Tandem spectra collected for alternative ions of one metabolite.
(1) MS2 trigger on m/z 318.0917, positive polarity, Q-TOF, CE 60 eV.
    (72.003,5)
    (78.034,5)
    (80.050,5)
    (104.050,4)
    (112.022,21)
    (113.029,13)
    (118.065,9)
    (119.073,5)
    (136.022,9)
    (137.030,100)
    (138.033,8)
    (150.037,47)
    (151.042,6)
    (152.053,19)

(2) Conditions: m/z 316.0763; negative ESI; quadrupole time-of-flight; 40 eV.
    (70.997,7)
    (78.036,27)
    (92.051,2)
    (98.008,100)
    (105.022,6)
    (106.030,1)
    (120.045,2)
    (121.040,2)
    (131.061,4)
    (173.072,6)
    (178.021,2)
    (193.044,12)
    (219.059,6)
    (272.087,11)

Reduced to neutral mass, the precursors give 317.0844 from 318.0917 as [M+H]+; 317.0836 from 316.0763 as [M-H]-.
Q: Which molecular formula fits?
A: C15H15N3O3S
Q: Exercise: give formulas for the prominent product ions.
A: from the [M-H]- precursor, 272.087 C14H14N3OS-, 193.044 C9H9N2OS-, 105.022 C6H3NO-, 98.008 C4H4NS-, 78.036 C5H4N-
Q: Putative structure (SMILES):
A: Cc1csc(C(NC(=O)c2cccc(C(=O)O)n2)C2CC2)n1
Q: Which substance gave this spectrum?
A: 6-{[cyclopropyl(4-methyl-1,3-thiazol-2-yl)methyl]carbamoyl}pyridine-2-carboxylic acid
